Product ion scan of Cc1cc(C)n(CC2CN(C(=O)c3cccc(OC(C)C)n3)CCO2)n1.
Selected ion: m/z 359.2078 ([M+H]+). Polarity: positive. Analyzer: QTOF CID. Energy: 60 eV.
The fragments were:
dominant [above 30% of base peak]: 94.029 [C5H4NO+],109.077 [C6H9N2+],153.103 [C8H13N2O+]
intermediate [5-30%]: 97.077 [C5H9N2+],121.040 [C6H5N2O+],122.024 [C6H4NO2+],135.093 [C8H11N2+],165.067 [C8H9N2O2+],222.124 [C11H16N3O2+]
minor [below 5%]: 123.092 [C7H11N2+],148.040 [C8H6NO2+],196.145 [C10H18N3O+]
Collision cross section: 187.6
